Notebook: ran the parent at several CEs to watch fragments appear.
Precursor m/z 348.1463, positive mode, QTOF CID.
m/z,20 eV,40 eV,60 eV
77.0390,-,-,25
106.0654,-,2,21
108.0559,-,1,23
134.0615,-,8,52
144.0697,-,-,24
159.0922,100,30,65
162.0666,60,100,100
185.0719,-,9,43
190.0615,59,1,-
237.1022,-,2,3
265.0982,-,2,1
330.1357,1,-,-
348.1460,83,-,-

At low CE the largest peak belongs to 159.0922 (C10H11N2+); by high CE, 162.0666 (C8H8N3O+) is largest.
Which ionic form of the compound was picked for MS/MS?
[M+H]+
Best-fit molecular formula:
C19H17N5O2
Report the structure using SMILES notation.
Cc1[nH]c2ccnn2c(=O)c1CC(=O)Nc1ccc(C)c2ncccc12
